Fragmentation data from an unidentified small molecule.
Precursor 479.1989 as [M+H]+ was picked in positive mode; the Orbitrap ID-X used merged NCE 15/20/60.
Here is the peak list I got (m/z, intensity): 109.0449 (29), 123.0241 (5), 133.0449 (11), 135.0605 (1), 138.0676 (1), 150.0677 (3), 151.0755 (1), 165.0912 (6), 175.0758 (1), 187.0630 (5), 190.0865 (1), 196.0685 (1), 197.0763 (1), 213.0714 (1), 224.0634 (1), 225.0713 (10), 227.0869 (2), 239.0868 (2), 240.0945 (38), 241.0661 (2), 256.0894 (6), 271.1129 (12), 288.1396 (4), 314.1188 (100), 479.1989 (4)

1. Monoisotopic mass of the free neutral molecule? 478.1904
2. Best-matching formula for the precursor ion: C27H28FN2O5+
3. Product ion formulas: 314.1188 C18H17FNO3+, 271.1129 C17H16FO2+, 240.0945 C16H13FO+, 133.0449 C9H6F+, 109.0449 C7H6F+
4. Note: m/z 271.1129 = C17H16FO2+
5. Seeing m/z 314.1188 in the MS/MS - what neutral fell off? C9H11NO2
6. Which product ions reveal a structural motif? 109.0449 = fluorobenzyl
7. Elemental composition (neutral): C27H27FN2O5
8. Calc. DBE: 15
9. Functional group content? carboxylic acid; methoxy; urea; benzene ring; aryl fluoride
10. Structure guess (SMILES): COc1cc2c(cc1OC)C(c1ccc(F)cc1)N(C(=O)NC(Cc1ccccc1)C(=O)O)CC2
